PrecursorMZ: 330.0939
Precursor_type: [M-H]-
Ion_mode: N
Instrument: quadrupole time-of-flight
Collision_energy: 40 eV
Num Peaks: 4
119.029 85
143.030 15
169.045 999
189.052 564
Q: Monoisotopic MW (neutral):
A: 331.1020
Q: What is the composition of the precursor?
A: C18H14F2NO3-
Q: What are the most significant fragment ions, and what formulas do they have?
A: 189.052 C12H7F2-; 169.045 C12H6F-
Q: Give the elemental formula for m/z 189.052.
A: C12H7F2-
Q: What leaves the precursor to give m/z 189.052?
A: C6H7NO3
Q: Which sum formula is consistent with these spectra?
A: C18H15F2NO3
Q: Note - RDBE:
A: 11
Q: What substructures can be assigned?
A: carboxylic acid; amide; benzene ring; pyrrolidine; aryl fluoride
Q: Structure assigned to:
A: 1-{3,4'-difluoro-[1,1'-biphenyl]-4-carbonyl}pyrrolidine-3-carboxylic acid
Q: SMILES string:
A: O=C(O)C1CCN(C(=O)c2ccc(-c3ccc(F)cc3)cc2F)C1
